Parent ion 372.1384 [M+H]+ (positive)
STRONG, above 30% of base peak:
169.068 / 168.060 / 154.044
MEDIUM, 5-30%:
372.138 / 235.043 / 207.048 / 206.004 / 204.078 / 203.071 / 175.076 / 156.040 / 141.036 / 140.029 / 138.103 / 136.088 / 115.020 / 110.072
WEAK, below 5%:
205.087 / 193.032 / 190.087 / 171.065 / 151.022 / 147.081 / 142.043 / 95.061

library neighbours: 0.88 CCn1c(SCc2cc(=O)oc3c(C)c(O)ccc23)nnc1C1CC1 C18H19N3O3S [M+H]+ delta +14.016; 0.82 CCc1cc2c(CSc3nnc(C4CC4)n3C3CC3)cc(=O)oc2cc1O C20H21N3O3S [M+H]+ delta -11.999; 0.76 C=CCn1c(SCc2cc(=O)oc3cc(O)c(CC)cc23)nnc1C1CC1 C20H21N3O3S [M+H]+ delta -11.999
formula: C19H21N3O3S
smiles: C(Sc1nnc(C2CC2)n1CC)c1cc(=O)oc2cc(O)c(CC)cc12
instrument: Bruker timsTOF Pro 2
collision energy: 40 eV
ccs: 183.1
